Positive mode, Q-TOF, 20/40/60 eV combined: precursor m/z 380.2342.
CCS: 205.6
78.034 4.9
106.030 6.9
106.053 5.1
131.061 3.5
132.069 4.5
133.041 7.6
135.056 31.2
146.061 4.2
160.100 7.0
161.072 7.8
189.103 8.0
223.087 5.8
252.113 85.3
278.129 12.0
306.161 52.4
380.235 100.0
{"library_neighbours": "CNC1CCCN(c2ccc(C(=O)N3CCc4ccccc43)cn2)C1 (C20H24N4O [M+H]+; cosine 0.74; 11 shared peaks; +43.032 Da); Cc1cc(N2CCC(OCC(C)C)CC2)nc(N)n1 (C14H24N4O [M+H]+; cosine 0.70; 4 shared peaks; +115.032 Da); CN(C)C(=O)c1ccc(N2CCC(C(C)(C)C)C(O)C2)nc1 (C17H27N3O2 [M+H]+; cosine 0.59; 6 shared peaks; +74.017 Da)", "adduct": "[M+H]+", "formula": "C23H29N3O2", "fragments": "306.161 C19H20N3O+, 252.113 C15H14N3O+, 135.056 C7H7N2O+", "name": "1-{6-[4-(2-methylpropoxy)piperidin-1-yl]pyridine-3-carbonyl}-2,3-dihydro-1H-indole", "smiles": "CC(C)COC1CCN(c2ccc(C(=O)N3CCc4ccccc43)cn2)CC1"}
